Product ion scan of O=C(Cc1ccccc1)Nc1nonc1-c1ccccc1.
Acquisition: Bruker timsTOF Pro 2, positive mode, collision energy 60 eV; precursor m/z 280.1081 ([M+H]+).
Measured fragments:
- 65.039 (5)
- 77.039 (21) [C6H5+]
- 91.054 (100) [C7H7+]
- 103.042 (7)
- 105.034 (5)
Collision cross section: 157.1
